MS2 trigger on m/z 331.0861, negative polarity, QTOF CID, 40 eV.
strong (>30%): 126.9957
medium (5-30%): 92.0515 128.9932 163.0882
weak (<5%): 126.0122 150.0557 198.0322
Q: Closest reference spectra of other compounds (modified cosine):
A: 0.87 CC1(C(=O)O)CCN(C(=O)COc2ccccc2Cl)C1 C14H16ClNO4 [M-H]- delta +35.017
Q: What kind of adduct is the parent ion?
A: [M-H]-
Q: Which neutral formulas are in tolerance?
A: C17H17ClN2O3 (+1.8 ppm), C15H19ClF2N2S (+2.5 ppm), C10H16N6O5S (+9.3 ppm); 83 CHNOPSFCl formulas within 10 ppm
Q: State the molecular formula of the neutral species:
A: C17H17ClN2O3
Q: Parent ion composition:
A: C17H16ClN2O3-
Q: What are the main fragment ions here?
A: 163.0882 C9H11N2O-, 126.9957 C6H4ClO-, 92.0515 C6H6N-
Q: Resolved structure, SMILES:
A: CC(NC(=O)COc1ccc(Cl)cc1)C(=O)Nc1ccccc1
Q: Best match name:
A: 2-[2-(4-chlorophenoxy)acetamido]-N-phenylpropanamide
